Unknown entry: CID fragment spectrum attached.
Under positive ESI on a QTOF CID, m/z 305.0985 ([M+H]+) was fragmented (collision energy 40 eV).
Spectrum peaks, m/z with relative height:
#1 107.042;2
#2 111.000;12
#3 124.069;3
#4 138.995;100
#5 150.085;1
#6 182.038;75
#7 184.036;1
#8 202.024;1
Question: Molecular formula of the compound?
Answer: C12H15ClF2N4O
Question: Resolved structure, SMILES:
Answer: NC(=NCCNC(=O)c1ccc(Cl)cc1)NCC(F)F
